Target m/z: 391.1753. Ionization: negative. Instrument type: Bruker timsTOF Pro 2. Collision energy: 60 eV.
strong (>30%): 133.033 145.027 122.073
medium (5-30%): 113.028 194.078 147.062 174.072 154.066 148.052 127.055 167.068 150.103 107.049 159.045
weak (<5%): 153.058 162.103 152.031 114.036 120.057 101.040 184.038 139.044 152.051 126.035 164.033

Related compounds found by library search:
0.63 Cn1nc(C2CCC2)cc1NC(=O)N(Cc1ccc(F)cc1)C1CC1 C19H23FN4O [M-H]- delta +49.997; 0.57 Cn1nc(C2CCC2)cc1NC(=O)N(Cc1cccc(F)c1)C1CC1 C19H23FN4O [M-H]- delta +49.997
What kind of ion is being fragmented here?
[M-H]-
Which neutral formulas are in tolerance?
C15H29N4O6P (+0.3 ppm), C20H23F3N4O (+0.5 ppm), C15H21FN10O2 (-1.8 ppm), C16H32Cl2F2N2O2 (+4.3 ppm), C16H27F2N4O3P (+9.4 ppm); 93 CHNOPSFCl formulas within 10 ppm
Based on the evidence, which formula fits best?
C20H23F3N4O
Which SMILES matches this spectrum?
Cn1nc(C2CCC2)cc1NC(=O)N(Cc1ccc(C(F)(F)F)cc1)C1CC1
